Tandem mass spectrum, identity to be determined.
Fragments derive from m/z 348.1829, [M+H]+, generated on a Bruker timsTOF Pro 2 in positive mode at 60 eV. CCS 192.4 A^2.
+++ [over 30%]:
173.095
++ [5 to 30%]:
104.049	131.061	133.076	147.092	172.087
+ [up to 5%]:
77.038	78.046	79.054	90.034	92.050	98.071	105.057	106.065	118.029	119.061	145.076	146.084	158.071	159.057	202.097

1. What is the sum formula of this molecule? C20H21N5O
2. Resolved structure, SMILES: Cc1nc(C)n(-c2ccc(C(=O)N3CCN(C)c4ccccc43)cc2)n1
3. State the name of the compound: 1-[4-(3,5-dimethyl-1H-1,2,4-triazol-1-yl)benzoyl]-4-methyl-1,2,3,4-tetrahydroquinoxaline
